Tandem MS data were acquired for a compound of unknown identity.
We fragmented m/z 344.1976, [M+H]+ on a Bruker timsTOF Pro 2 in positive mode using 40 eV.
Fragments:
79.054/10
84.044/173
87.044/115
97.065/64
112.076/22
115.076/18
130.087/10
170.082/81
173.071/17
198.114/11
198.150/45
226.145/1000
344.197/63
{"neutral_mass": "343.1896", "precursor_ion": "C19H26N3O3+", "fragments": "226.145 C12H20NO3+, 198.150 C11H20NO2+, 170.082 C8H12NO3+, 97.065 C6H9O+, 87.044 C4H7O2+, 84.044 C4H6NO+", "formula": "C19H25N3O3", "rdbe": "9", "groups": "amide, benzene ring, morpholine, imidazole", "name": "3-(1H-1,3-benzodiazol-1-yl)-1-{2-methyl-1,9-dioxa-4-azaspiro[5.5]undecan-4-yl}propan-1-one", "smiles": "C1C(C)OC2(CCOCC2)CN1C(=O)CCn1cnc2ccccc21"}
